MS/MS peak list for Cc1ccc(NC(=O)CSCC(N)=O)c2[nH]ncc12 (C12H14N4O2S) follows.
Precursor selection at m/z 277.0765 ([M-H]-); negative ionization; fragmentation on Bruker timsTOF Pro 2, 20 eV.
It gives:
96.009 7
129.997 6 C4H4NO2S-
146.072 60 C8H8N3-
172.052 3 C9H6N3O-
184.051 16
185.059 6
188.083 100 C10H10N3O-
218.040 17 C10H8N3OS-
243.089 5
277.077 5 C12H13N4O2S-
Collision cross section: 173.5
